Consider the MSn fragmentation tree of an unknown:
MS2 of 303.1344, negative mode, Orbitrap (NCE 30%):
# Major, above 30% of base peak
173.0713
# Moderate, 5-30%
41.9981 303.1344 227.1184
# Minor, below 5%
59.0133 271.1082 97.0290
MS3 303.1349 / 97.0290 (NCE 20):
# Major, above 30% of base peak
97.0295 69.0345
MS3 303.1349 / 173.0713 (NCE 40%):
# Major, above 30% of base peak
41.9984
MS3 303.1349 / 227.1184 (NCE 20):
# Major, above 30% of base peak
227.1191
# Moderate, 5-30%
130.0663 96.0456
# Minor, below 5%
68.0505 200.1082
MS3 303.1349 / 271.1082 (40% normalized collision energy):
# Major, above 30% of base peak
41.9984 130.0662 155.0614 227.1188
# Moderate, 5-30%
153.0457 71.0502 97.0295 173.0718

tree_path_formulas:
C16H19N2O4-, minus C11H14N2O2 gives C5H5O2-
C16H19N2O4-, minus C6H10O3 gives C10H9N2O-
C16H19N2O4-, minus C2H4O3 gives C14H15N2O-
C16H19N2O4-, minus CH4O gives C15H15N2O3-
1. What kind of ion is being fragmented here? [M-H]-
2. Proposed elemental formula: C16H20N2O4
3. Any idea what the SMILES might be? COCC(C)(CC(=O)O)NC(=O)c1cccc2c1ccn2C
